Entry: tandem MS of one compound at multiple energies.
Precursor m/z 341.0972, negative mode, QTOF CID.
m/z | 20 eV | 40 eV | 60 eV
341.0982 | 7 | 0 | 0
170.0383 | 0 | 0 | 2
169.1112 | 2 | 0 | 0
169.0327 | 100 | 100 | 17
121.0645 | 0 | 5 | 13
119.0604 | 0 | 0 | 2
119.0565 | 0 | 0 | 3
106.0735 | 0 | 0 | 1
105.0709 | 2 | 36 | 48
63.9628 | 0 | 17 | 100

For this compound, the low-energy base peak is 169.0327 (C8H9O2S-) and the high-energy base peak is 63.9628 (O2S-).
adduct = [M-H]-
fragments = 169.0327 C8H9O2S-; 105.0709 C8H9-; 63.9628 O2S-
formula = C18H18N2O3S
smiles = Cc1ccc(S(=O)(=O)Nc2c(C)noc2-c2ccccc2)cc1C
